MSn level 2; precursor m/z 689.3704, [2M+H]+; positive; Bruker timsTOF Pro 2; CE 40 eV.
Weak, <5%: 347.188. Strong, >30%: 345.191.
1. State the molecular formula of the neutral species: C16H23F3N4O
